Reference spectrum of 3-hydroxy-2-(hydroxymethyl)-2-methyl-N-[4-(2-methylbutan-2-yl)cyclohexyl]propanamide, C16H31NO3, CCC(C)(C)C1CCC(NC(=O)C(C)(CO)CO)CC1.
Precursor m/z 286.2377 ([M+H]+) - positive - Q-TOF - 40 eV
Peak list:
M [5-30%]: 69.070 [C5H9+], 89.060 [C4H9O2+] | S [30-100%]: 71.049 [C4H7O+], 71.086 [C5H11+], 83.086 [C6H11+], 97.101 [C7H13+], 99.044 [C5H7O2+], 116.071 [C5H10NO2+]
